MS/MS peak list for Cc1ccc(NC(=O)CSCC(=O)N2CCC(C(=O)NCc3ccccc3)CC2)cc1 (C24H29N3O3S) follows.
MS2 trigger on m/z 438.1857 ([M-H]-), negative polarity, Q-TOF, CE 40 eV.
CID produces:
- 72.9756: 0.253
- 86.9907: 0.041
- 106.0660: 0.391
- 122.0604: 0.051
- 144.0454: 0.210
- 148.0762: 0.323
- 156.0481: 0.246
- 178.0327: 0.158
- 198.0926: 0.052
- 213.1035: 0.141
- 215.1191: 1.000
- 217.1349: 0.684
- 229.1354: 0.051
- 255.1139: 0.062
- 261.1055: 0.043
- 289.1027: 0.313
